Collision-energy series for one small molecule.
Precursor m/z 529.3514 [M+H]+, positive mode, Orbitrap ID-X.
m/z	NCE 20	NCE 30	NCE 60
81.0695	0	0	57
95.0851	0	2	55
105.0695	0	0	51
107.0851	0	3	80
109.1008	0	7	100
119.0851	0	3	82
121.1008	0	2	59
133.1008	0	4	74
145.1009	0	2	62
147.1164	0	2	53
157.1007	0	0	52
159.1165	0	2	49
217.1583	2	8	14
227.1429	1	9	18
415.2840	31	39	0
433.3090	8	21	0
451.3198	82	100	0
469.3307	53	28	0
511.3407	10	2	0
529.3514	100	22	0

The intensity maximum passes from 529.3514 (C32H49O6+) at low energy to 109.1008 (C8H13+) at high energy.
1. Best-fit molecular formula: C32H48O6
2. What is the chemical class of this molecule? Prenol lipids
3. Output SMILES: CC(=O)OC(CC(C)C1=C2CC(O)C3C4(C)CCC(=O)C(C)(C)C4CCC3(C)C2(C)CC1=O)C1OC1(C)C
4. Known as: Alisol C monoacetate
